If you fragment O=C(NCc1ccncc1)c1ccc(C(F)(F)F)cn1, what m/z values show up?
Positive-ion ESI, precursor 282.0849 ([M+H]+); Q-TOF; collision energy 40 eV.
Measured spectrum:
#m/z (Th),RelativeIntensity (%),ion
80.050,11,C5H6N+
93.058,11,C6H7N+
107.061,22,C6H7N2+
108.069,100,C6H8N2+
135.056,59,C7H7N2O+
148.037,22,C6H5F3N+
237.064,13,
264.075,71,C13H9F3N3+
Collision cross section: 166.1
